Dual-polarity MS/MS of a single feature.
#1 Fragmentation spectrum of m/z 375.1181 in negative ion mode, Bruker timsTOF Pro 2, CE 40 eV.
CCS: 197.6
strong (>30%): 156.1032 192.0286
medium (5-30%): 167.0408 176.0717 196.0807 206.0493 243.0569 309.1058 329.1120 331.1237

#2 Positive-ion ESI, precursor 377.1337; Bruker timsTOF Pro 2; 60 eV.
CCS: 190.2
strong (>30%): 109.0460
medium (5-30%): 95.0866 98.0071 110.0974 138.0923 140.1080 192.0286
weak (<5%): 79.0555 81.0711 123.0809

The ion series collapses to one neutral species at 376.1254 from 375.1181 as [M-H]-, 376.1264 from 377.1337 as [M+H]+.
formula: C19H21FN2O3S
fragments: from the [M+H]+ precursor, 192.0286 C10H7FNS+; 140.1080 C8H14NO+; 110.0974 C7H12N+; 109.0460 C7H6F+; 95.0866 C7H11+
smiles: O=C(O)CCC1CCCCN1C(=O)c1cnc(Cc2ccc(F)cc2)s1
